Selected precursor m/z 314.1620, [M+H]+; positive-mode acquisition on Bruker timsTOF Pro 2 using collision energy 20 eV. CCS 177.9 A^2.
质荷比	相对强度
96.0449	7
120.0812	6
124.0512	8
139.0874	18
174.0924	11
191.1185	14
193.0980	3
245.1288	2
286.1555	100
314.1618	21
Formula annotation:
C16H19N5O2
Structure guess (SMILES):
CC1CC(NC(=O)Cc2cnnn2C)C(=O)N1c1ccccc1
